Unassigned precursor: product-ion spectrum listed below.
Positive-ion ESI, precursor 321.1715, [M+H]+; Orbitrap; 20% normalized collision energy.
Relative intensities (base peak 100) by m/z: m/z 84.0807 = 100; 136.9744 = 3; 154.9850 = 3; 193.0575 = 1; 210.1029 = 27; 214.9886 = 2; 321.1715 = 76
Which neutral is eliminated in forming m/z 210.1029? C6H9NO. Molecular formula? C19H20N4O. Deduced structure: CN1CCCC1C(=O)Nc1ccc(-c2nc3ccccc3[nH]2)cc1.
